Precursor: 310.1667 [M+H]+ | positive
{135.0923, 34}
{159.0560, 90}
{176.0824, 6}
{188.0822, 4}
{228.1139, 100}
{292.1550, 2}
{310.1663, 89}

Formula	C17H19N5O
Smiles	Cc1ccn2cc(C(=O)N3CCCC3c3cnn(C)c3)nc2c1
Instrument	Bruker timsTOF Pro 2
Collision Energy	20 eV
Ccs	174.9
